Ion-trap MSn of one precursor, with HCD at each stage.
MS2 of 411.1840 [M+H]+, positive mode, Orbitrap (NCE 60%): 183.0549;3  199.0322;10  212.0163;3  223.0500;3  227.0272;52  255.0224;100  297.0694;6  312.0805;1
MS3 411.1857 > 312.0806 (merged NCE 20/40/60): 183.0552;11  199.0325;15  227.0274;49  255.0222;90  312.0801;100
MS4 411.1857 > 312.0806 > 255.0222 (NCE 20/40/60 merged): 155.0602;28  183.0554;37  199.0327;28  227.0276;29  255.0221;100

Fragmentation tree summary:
C22H27N4O2S+ -(C6H13N)-> C16H14N3O2S+ -(C3H7N)-> C13H7N2O2S+
Question: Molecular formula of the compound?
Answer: C22H26N4O2S
Question: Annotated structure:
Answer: CC(C)N1C(=O)c2cccnc2Sc2cc(C(=O)N3CCCN(C)CC3)ccc21
